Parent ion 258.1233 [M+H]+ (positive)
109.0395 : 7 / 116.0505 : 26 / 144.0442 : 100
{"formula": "C14H15N3O2", "smiles": "O=C1CN(C(=O)c2ccc3cc[nH]c3c2)CCCN1", "instrument": "Bruker timsTOF Pro 2", "collision_energy": "stepped 20/40/60 eV", "ccs": "153.7"}
